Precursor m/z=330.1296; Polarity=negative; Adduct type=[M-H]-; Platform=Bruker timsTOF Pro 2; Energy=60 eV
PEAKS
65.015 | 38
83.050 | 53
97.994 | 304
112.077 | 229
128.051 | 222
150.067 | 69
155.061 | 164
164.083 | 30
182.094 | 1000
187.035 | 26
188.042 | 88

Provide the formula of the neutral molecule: C17H21N3O2S. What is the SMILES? O=C(Nc1ncc(Cc2ccccc2)s1)N1CCCC(CO)C1.
